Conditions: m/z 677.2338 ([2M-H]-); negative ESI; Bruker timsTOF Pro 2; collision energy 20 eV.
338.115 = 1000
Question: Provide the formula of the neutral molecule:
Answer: C18H17N3O4
Question: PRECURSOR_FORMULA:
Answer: C36H33N6O8-
Question: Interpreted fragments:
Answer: 338.115 C18H16N3O4-
